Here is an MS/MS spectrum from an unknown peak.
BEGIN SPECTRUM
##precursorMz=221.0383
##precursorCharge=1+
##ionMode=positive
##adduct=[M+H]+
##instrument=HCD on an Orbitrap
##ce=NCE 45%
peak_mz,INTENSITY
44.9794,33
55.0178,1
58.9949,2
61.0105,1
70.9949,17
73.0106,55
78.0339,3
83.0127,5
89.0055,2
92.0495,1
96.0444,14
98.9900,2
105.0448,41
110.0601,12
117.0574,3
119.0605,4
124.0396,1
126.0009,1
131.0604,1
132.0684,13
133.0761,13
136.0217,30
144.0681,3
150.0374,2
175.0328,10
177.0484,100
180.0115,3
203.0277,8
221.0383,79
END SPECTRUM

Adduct [M+H]+ -> M = 221.0383 - 1.0073 = 220.0310 Da
5 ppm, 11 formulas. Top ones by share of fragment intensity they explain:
C5H11F2O5P -0.9 ppm, 31%
C10H8N2O2S +1.7 ppm, 100%
C5H11F3N2S2 -2.5 ppm, 24%
C7H9FN2O3S -3.5 ppm, 59%
Preferred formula C10H8N2O2S -- +1.7 ppm, RDBE 8, strongest fragment support.
Fragment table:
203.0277 C10H7N2OS+, loss of water (H2O)
177.0484 C9H9N2S+, loss of carbon dioxide (CO2)
175.0328 C9H7N2S+, loss of formic acid (or H2O + CO) (CH2O2)
Candidate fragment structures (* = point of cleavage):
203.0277 *C(=O)c1sc(-c2ccccn2)nc1C
177.0484 *c1sc(-c2ccccn2)nc1C
175.0328 *c1sc(-c2ccccn2)nc1C
This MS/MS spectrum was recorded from Cc1nc(-c2ccccn2)sc1C(=O)O, which has the formula C10H8N2O2S.
